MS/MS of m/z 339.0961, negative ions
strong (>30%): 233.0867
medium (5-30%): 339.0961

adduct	[M-H]-
neutral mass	340.1028
formula	C14H20N4O2S2
fragments	233.0867 C11H13N4S-
smiles	c12sccc1ncnc2NC1CCN(CCS(C)(=O)=O)CC1
instrument	Bruker timsTOF Pro 2
collision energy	20 eV
ccs	183.6
